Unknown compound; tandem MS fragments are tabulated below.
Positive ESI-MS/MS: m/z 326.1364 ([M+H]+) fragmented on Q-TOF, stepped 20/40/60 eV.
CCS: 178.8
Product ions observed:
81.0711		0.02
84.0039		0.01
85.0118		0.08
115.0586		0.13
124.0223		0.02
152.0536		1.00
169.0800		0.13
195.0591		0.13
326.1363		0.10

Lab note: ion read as [M+H]+, so M = 326.1364 - 1.0073 = 325.1291 Da.
Formula: C15H23N3OS2, +2.7 ppm, RDBE 6 (one of 47 candidates at 10 ppm).
What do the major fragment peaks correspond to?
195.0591 C9H11N2OS+, loss of C6H13NS
169.0800 C8H13N2S+, loss of C7H11NOS
152.0536 C8H10NS+, loss of C7H14N2OS
115.0586 C6H11S+, loss of C9H13N3OS
85.0118 C4H5S+, loss of C11H19N3OS
The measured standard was 1-[1-(2-cyclopropyl-1,3-thiazol-4-yl)ethyl]-3-[(2-methylthiolan-2-yl)methyl]urea (C15H23N3OS2), SMILES CC(NC(=O)NCC1(C)CCCS1)c1csc(C2CC2)n1.
